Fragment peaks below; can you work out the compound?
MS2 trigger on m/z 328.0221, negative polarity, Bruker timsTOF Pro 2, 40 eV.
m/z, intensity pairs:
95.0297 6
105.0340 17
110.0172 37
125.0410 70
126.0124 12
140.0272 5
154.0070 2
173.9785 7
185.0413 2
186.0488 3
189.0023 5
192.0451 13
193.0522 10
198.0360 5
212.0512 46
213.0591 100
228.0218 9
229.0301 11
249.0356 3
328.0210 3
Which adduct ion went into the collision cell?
[M-H]-
Neutral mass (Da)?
329.0289
Can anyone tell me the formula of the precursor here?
C14H12ClFNO3S-
Main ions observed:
189.0023 C7H6FO3S-, 173.9785 C6H5ClNOS-, 125.0410 C7H6FO-, 105.0340 C7H5O-, 95.0297 C6H4F-
From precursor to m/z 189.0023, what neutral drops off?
C7H6ClN
Elemental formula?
C14H13ClFNO3S
Equivalents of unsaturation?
8
Resolved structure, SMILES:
COc1ccc(S(=O)(=O)Nc2ccc(Cl)cc2C)c(F)c1
